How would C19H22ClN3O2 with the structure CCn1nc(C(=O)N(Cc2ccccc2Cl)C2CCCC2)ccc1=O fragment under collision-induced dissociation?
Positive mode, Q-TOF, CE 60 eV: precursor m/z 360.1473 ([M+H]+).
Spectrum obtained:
mz,intensity
89.039,170
99.000,71
125.016,999
CCS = 175.0
